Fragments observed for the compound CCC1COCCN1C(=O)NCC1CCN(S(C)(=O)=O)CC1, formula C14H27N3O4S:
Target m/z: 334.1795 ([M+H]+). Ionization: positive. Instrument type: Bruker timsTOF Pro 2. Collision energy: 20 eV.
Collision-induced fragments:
|m/z|height [%]|
|:-:|:-:|
|70.0295|4|
|72.0449|4|
|88.0399|9|
|100.0395|4|
|116.1073|100|
|142.0867|62|
|219.0800|9|
|334.1800|28|
Collision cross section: 254.2
